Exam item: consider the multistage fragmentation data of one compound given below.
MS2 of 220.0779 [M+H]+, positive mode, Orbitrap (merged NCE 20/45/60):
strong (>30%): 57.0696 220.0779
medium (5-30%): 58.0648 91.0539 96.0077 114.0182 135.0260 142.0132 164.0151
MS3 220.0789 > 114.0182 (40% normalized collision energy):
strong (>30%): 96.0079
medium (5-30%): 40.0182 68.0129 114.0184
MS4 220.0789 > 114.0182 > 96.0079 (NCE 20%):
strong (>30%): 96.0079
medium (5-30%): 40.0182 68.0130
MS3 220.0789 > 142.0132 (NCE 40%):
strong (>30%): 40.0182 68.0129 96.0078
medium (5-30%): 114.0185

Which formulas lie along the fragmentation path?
C9H12F2NO3+ -(C5H8F2)-> C4H4NO3+ -(H2O)-> C4H2NO2+
Top-ranked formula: C9H11F2NO3
Give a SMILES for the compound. FC(F)c1nc(C(C)(C)C)oc1C(=O)O
